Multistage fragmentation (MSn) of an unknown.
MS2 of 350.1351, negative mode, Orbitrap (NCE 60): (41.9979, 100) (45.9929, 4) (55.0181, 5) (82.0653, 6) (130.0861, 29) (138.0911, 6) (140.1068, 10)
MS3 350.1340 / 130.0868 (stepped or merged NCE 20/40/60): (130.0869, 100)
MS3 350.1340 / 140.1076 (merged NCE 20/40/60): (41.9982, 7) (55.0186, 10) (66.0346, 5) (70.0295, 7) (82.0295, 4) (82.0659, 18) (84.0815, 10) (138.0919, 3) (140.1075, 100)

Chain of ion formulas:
C16H20N3O6-, minus C10H8N2O4 gives C6H12NO2-
C16H20N3O6-, minus C8H6N2O5 gives C8H14NO-
Give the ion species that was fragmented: [M-H]-. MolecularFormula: C16H21N3O6. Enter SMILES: CC(C)CC(NC(=O)CCNC(=O)c1ccc([N+](=O)[O-])cc1)C(=O)O.
